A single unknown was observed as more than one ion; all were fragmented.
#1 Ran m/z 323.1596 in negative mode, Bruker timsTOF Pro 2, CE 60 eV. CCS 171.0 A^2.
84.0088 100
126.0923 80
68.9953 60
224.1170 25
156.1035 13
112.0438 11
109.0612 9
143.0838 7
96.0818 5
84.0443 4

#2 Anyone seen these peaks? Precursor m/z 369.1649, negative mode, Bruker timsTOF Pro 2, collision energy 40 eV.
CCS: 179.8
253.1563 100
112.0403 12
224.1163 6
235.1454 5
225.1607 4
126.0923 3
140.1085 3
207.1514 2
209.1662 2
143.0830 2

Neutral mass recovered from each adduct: 324.1669 from 323.1596 as [M-H]-; 324.1667 from 369.1649 as [M+HCOO]-.
formula: C14H23F3N2O3
fragments: from the [M-H]- precursor, 224.1170 C11H16N2O3-, 156.1035 C8H14NO2-, 126.0923 C7H12NO-, 84.0088 C3H2NO2-, 68.9953 CF3-
smiles: CCC(NC(=O)CN1CCCCCCC1=O)C(O)C(F)(F)F
name: 2-(2-oxoazocan-1-yl)-N-(1,1,1-trifluoro-2-hydroxypentan-3-yl)acetamide
